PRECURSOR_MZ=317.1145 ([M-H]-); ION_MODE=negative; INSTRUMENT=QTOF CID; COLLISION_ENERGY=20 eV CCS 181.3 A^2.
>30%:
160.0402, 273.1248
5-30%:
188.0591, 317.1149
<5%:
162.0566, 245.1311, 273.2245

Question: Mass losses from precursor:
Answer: CO2 (carbon dioxide) to 273.1248
Question: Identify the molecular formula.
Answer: C16H18N2O5
Question: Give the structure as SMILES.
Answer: CC(C)CC(NC(=O)c1ccc2c(c1)C(=O)N(C)C2=O)C(=O)O
